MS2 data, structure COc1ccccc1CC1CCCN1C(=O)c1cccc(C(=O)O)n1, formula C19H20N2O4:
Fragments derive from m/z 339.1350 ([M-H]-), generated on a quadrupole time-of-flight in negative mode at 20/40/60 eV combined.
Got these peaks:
large, > 30 %: 295.1462; 339.1360. medium, 5–30 %: 121.0407; 135.0559; 159.0814. small, ≤ 5 %: 106.0422; 145.0664; 176.1074.
CCS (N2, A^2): 181.8
